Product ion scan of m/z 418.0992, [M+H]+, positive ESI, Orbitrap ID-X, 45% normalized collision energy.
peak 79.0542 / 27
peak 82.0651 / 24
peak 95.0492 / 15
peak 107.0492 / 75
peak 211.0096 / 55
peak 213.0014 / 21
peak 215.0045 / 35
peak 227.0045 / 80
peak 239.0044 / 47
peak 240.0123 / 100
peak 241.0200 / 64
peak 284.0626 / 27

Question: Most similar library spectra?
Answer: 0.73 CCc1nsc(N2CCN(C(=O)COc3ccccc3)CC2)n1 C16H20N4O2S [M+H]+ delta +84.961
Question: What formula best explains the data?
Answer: C20H20ClN3O3S
Question: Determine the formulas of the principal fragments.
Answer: 241.0200 C10H10ClN2OS+; 227.0045 C9H8ClN2OS+; 107.0492 C7H7O+
Question: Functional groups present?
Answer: amide, methoxy, benzene ring, piperazine, thiazole, aryl chloride
Question: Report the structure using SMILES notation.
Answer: COc1ccc(Cl)c2sc(N3CCN(C(=O)COc4ccccc4)CC3)nc12
